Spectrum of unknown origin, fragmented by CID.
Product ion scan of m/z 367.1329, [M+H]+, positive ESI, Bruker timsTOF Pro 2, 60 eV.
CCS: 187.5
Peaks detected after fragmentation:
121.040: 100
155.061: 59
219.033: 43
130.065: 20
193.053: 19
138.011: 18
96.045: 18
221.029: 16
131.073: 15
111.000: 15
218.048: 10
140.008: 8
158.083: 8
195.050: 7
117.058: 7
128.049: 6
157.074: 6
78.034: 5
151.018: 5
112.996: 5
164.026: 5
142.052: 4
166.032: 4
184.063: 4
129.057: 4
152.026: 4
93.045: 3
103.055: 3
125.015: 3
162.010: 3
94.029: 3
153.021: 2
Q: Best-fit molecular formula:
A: C20H19ClN4O
Q: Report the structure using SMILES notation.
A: Cc1cn(-c2ccccc2Cl)nc1C(=O)N(CC1CC1)c1cccnc1
